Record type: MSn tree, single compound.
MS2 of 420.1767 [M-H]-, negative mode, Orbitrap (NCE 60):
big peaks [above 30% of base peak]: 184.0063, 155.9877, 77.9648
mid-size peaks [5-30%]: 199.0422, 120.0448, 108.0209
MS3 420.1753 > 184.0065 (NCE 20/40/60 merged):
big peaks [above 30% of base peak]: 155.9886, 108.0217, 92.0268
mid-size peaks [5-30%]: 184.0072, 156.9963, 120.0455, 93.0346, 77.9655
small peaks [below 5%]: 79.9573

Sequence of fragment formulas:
C21H27FN3O3S- -(C14H21FN2)-> C7H6NO3S-
FORMULA	C21H28FN3O3S
SMILES	CCCOc1ccc(S(=O)(=O)NCCN2CCN(c3ccc(F)cc3)CC2)cc1
